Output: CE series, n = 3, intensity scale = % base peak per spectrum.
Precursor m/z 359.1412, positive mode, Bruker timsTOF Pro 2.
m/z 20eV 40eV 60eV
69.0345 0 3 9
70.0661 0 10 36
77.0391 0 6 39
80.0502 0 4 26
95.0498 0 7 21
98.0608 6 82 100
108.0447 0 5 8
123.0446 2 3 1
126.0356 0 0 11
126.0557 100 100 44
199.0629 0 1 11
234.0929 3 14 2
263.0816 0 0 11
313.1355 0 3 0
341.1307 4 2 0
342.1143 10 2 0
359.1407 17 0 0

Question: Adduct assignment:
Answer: [M+H]+
Question: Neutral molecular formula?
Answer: C19H19FN2O4
Question: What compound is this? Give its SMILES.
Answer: COc1ccccc1Oc1ccc(NC(=O)C2CCNC(=O)C2)cc1F
